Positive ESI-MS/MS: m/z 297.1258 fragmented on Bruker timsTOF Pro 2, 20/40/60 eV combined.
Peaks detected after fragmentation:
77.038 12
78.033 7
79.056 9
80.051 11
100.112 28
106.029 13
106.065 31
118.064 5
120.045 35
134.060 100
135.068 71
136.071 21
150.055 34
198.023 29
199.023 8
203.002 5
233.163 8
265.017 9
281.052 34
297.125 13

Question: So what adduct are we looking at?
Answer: [M+H]+
Question: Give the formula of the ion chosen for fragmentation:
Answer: C14H21N2O3S+
Question: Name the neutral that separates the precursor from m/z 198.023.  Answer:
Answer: C6H13N
Question: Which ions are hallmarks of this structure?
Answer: 77.038 = phenyl
Question: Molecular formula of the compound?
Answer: C14H20N2O3S
Question: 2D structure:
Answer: O=S(=O)(N1CCCCCC1)N1CCOc2ccccc21
